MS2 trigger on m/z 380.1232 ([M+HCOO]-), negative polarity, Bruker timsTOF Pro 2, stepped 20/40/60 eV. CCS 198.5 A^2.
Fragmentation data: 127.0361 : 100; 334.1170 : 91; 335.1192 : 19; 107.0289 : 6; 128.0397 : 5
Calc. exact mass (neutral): 335.1245. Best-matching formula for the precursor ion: C18H17F3N3O3-. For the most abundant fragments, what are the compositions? 334.1170 C17H15F3N3O-, 127.0361 C7H5F2-, 107.0289 C7H4F-. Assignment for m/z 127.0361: C7H5F2-. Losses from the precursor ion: CH2O2 (formic acid from the adduct) to 334.1170. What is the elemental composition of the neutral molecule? C17H16F3N3O. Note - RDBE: 10. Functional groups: amide, aniline nitrogen, benzene ring, pyridine, pyrrolidine, aryl fluoride. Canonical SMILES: O=C(Cc1ccc(F)c(F)c1)NC1CCN(c2ncccc2F)C1.
